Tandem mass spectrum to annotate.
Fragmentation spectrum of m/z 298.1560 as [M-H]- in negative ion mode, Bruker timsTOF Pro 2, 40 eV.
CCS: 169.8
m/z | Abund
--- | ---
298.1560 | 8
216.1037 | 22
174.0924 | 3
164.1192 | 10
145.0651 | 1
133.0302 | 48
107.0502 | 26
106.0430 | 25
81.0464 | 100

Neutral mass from [M-H]-: 298.1560 + 1.0073 = 299.1633 Da.
Formula: C17H21N3O2, -0.3 ppm, RDBE 9 (one of 23 candidates at 10 ppm).
Peak-by-peak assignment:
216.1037 C13H14NO2-, loss of C4H6N2
174.0924 C11H12NO-, loss of C6H8N2O
164.1192 C9H14N3-, loss of C8H6O2
133.0302 C8H5O2-, loss of C9H15N3
107.0502 C7H7O-, loss of C10H13N3O
81.0464 C4H5N2-, loss of C13H15NO2
Fragment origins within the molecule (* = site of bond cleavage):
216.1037 *C1CCCN(C(=O)Cc2cccc(O)c2)C1
164.1192 *N1CCCC(n2cc(C)cn2)C1
133.0302 *C(=O)Cc1cccc(O)c1
107.0502 *Cc1cccc(O)c1
Note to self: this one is c1ccc(CC(=O)N2CCCC(n3cc(C)cn3)C2)cc1O, C17H21N3O2.
